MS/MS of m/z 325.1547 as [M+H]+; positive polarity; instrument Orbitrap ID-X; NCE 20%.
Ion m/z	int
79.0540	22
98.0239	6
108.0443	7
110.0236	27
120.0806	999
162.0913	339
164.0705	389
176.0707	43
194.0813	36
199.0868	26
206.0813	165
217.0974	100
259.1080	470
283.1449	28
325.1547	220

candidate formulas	C19H20N2O3 (+0.1 ppm), C12H20N8OS (-2.0 ppm), C14H21ClN6O (+2.7 ppm), C14H23F3N2OS (-2.8 ppm), C13H21N6O2P (+3.3 ppm); 21 CHNOPSFCl formulas within 5 ppm
formula	C19H20N2O3
fragments	259.1080 C14H15N2O3+; 164.0705 C9H10NO2+; 120.0806 C8H10N+
name	N-[(1,3-dioxo-1,3,3a,4,7,7a-hexahydro-2H-4,7-methanoisoindol-2-yl)methyl]-N-(4-methylphenyl)acetamide
smiles	CC(=O)N(CN1C(=O)C2C3C=CC(C3)C2C1=O)c1ccc(C)cc1
